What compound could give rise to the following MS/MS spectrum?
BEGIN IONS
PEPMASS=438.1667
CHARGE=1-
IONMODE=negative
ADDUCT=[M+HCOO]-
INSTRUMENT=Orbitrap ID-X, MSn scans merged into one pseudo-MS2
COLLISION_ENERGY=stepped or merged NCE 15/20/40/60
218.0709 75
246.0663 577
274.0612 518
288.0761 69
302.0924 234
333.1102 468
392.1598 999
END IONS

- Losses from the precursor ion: CH2O2 (formic acid from the adduct) to 392.1598
- What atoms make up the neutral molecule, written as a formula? C22H23N3O4
- Molecular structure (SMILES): C#Cc1cccc(Nc2ncnc3cc(OCCOC)c(OCCOC)cc23)c1
- Annotated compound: Erlotinib
